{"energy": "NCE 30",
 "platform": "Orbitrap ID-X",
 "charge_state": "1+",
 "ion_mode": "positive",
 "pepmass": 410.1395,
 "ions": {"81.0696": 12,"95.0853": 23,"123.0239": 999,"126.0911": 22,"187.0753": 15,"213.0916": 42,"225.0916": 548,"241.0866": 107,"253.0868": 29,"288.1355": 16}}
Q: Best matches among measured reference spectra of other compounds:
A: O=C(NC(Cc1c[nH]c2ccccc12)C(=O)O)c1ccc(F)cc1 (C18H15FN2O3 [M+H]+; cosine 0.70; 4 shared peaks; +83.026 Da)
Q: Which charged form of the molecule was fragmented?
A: [M+H]+
Q: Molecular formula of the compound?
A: C23H20FNO5
Q: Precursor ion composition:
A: C23H21FNO5+
Q: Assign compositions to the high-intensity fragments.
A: 225.0916 C15H13O2+, 213.0916 C14H13O2+, 123.0239 C7H4FO+
Q: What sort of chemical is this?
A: Benzenoids / Naphthalenes
Q: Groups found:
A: carboxylic acid; amide; methoxy; benzene ring; aryl fluoride
Q: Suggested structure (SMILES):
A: COc1ccc2cc(OCC3(C(=O)O)CN(C(=O)c4ccc(F)cc4)C3)ccc2c1
